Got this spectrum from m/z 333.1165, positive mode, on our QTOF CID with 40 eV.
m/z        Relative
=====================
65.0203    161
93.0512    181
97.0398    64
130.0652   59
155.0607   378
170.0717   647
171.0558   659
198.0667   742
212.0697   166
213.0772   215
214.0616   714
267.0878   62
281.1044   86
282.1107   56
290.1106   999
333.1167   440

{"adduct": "[M+H]+", "formula": "C16H14F2N4O2", "smiles": "c1ccnc(Oc2ccc(-c3noc(C(C)(C)C(F)F)n3)cc2)n1"}
